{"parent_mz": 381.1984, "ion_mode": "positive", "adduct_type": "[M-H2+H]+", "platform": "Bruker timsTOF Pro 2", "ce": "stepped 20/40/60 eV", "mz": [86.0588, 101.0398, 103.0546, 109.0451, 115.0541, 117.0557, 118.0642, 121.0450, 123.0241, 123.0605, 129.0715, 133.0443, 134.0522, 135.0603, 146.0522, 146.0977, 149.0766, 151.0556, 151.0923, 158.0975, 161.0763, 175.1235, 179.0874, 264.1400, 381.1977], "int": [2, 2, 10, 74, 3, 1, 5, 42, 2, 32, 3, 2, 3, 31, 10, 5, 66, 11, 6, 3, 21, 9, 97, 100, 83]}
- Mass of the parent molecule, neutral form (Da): 382.2057
- Parent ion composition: C23H26FN2O2+
- Fragment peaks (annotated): 264.1400 C15H19FNO2+, 179.0874 C11H12FO+, 149.0766 C10H10F+, 121.0450 C8H6F+, 109.0451 C7H6F+
- Annotation, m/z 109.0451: C7H6F+
- Fragment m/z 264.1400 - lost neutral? C8H7N
- Which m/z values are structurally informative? 109.0451 = fluorobenzyl
- Anyone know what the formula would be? C23H27FN2O2
- Rings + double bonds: 11
- Functional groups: amide, aniline nitrogen, benzene ring, aryl fluoride
- Write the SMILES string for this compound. CC(CNC(=O)C1(c2ccc(F)cc2)CCOCC1)N1CCc2ccccc21
- State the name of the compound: N-[2-(2,3-dihydro-1H-indol-1-yl)propyl]-4-(4-fluorophenyl)oxane-4-carboxamide
